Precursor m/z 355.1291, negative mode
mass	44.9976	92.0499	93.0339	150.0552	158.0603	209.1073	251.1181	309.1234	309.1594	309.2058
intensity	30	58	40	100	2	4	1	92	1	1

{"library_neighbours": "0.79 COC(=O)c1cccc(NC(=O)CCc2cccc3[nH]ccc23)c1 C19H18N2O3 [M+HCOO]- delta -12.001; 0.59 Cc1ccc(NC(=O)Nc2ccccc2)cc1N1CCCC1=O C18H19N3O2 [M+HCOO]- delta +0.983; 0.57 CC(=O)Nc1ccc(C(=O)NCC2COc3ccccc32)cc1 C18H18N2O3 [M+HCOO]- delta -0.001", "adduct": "[M+HCOO]-", "formula": "C18H18N2O3", "fragments": "309.1234 C18H17N2O3-, 150.0552 C8H8NO2-, 93.0339 C6H5O-, 92.0499 C6H6N-", "name": "N-(5-oxo-1-phenylpyrrolidin-3-yl)-2-phenoxyacetamide", "smiles": "O=C(COc1ccccc1)NC1CC(=O)N(c2ccccc2)C1", "instrument": "Orbitrap ID-X", "collision_energy": "merged NCE 15/20/60"}
